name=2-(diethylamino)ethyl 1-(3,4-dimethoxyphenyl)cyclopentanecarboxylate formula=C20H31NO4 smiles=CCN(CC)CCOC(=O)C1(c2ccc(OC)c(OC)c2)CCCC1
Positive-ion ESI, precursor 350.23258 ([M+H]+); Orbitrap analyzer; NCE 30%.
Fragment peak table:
**major [over 30%]** 100.11199 205.12238
**moderate [5 to 30%]** 277.14370 350.23242
**minor [up to 5%]** 71.04897 151.07553
